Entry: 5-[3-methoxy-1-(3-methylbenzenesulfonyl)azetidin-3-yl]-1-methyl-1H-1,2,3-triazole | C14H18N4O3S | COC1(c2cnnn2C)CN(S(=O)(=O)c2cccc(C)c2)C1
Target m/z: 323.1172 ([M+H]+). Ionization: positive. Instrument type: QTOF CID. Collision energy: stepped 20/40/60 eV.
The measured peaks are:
83.0488 = 2
96.0562 = 2
97.0640 = 16
125.0590 = 20
140.0826 = 100
323.1181 = 67
CCS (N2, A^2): 175.6
